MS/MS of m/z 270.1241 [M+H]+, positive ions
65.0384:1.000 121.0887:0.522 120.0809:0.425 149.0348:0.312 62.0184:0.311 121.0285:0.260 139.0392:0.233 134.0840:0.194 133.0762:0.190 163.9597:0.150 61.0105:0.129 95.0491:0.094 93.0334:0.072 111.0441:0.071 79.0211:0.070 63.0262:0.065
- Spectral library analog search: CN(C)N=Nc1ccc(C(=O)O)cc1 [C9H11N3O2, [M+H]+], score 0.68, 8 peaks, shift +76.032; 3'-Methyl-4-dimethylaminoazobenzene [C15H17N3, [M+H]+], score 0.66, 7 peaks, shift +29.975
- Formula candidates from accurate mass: C8H15N9S (-1.1 ppm), C15H15N3O2 (+1.5 ppm), C12H16FN3O3 (-2.8 ppm), C12H19ClF3N (+3.8 ppm), C7H19N5O4S (+3.9 ppm); 10 CHNOPSFCl formulas within 5 ppm
- Which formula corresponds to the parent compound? C15H15N3O2
- Give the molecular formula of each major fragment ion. 149.0348 C7H5N2O2+; 121.0887 C8H11N+; 120.0809 C8H10N+
- Index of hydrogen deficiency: 10
- 2D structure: c1cc(N(C)C)ccc1N=Nc1ccc(C(=O)O)cc1
- Instrument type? Orbitrap ID-X
- CE: 45% (normalized)
